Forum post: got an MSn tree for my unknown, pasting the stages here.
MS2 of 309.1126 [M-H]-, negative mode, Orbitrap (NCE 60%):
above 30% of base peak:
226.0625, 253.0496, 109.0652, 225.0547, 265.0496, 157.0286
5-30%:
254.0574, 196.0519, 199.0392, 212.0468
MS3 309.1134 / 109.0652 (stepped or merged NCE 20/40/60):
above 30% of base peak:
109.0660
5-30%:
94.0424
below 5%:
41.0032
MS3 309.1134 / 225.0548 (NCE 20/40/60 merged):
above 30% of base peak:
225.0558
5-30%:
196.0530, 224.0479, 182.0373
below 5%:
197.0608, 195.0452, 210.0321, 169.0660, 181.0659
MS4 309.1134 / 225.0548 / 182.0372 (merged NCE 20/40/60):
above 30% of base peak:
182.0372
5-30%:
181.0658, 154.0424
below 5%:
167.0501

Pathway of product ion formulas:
C19H17O4-, minus C5H8O gives C14H9O3-, minus C2H3O gives C12H6O2-
Formula	C19H18O4
Class	Phenylpropanoids and polyketides > 2-arylbenzofuran flavonoids
Np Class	Shikimates and Phenylpropanoids > Isoflavonoids > 2-arylbenzofurans
Smiles	C(C)(C)=CCc1c(O)cc(-c2cc3ccc(O)cc3o2)cc1O
Name	Moracin C
